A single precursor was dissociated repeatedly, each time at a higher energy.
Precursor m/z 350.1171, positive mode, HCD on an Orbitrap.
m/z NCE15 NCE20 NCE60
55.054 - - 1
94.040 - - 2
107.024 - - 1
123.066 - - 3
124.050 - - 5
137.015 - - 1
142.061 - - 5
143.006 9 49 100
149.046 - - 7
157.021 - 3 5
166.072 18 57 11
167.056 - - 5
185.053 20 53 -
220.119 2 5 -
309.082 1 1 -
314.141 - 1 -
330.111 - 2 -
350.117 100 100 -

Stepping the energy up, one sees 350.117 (C16H18ClFN5O+) lose its lead to 143.006 (C7H5ClF+).
Adduct: [M+H]+
Formula: C16H17ClFN5O
Smiles: CC(C)C(Nc1nc2c(cnn2C)c(=O)[nH]1)c1ccc(Cl)cc1F
